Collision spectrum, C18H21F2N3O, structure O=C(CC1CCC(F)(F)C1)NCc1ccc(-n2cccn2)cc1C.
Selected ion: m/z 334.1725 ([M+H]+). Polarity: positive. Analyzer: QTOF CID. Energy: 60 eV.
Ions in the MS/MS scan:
(171.0926,100);(128.0630,43);(144.0813,35) [C10H10N+];(156.0691,21);(115.0551,19) [C6H8FO+];(103.0550,17);(143.0764,16);(129.0602,16) [C6H8FNO+];(117.0708,13);(104.0621,12);(127.0550,12) [C7H8FO+];(155.0617,11);(91.0548,10) [C7H7+];(159.0927,10);(130.0654,9) [C9H8N+];(169.0771,9)
